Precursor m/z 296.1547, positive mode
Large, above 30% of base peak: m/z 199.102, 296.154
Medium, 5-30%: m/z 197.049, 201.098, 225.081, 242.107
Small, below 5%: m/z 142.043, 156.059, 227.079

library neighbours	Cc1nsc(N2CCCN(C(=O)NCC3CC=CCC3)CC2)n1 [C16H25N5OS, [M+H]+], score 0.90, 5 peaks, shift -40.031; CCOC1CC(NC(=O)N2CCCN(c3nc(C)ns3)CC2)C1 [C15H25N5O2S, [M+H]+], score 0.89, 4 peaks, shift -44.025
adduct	[M+H]+
candidate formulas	C14H27Cl2NO (+1.5 ppm), C13H21N5OS (+2.5 ppm), C9H21N5O6 (-6.0 ppm), C10H19F2N5O3 (+6.2 ppm), C15H22ClN3O (+7.7 ppm); 19 CHNOPSFCl formulas within 10 ppm
formula	C13H21N5OS
fragments	242.107 C9H16N5OS+, 225.081 C9H13N4OS+, 199.102 C8H15N4S+, 197.049 C7H9N4OS+, 156.059 C6H10N3S+
smiles	O=C(NCC1CC1)N1CCCN(c2nc(C)ns2)CC1
name	N-(cyclopropylmethyl)-4-(3-methyl-1,2,4-thiadiazol-5-yl)-1,4-diazepane-1-carboxamide
instrument	Bruker timsTOF Pro 2
collision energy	20 eV
ccs	162.8
